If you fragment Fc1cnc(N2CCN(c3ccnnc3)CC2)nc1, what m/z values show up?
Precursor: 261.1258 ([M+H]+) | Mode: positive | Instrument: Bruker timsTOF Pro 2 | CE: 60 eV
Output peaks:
{97.0206 100 C4H2FN2+ | 94.0535 56 | 151.0544 15 | 78.0348 14 | 150.0472 14 C7H5FN3+ | 77.0142 13 C4HN2+ | 122.0719 12 C6H8N3+ | 126.0470 12 C5H5FN3+ | 81.0456 10 C4H5N2+ | 114.0469 10 C4H5FN3+ | 124.0310 9 C5H3FN3+ | 80.0376 8 C4H4N2+ | 138.0468 8 C6H5FN3+ | 140.0627 8 C6H7FN3+ | 93.0453 8 C5H5N2+ | 98.0408 7 | 115.0310 7 C7H3N2+ | 108.0565 6 C5H6N3+ | 99.0361 5 C4H4FN2+ | 87.0363 5}
